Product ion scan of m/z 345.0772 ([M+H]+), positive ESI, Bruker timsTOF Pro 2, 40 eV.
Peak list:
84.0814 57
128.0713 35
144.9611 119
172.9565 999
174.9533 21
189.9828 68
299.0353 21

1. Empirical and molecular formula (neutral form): C15H18Cl2N2O3
2. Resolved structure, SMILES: CCOC(=O)N1CCC(NC(=O)c2ccc(Cl)c(Cl)c2)CC1
